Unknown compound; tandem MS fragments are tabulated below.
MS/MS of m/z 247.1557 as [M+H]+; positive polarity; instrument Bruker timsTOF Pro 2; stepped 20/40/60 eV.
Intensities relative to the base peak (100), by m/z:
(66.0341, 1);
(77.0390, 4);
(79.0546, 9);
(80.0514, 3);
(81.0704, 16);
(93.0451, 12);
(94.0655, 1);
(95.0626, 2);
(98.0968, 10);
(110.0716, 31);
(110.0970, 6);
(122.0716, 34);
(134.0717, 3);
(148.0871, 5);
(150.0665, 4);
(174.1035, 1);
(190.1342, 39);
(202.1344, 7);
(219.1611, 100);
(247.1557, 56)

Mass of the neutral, [M+H]+ basis: 247.1557 - 1.0073 = 246.1484 Da
Candidates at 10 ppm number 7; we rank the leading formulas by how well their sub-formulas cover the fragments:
C13H18N4O +1.5 ppm, 98%
C10H19FN4O2 -3.2 ppm, 26%
C11H23N2O2P -5.2 ppm, 16%
Going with C13H18N4O here - most fragments fit it, +1.5 ppm off, RDBE 7.
Breaking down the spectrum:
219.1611 C12H19N4+, loss of carbon monoxide (CO)
190.1342 C11H16N3+, loss of C2H3NO
122.0716 C6H8N3+, loss of C7H11NO
110.0716 C5H8N3+, loss of C8H11NO
81.0704 C6H9+, loss of C7H10N4O
Each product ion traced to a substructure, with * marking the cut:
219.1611 *CN(c1nccc(C)n1)C1CCCCC1N*
190.1342 *C1CCCCC1N(*)c1nccc(C)n1
122.0716 *CN(*)c1nccc(C)n1
110.0716 *N(*)c1nccc(C)n1
Annotation: Cc1ccnc(N2CC(=O)NC3CCCCC32)n1, C13H18N4O
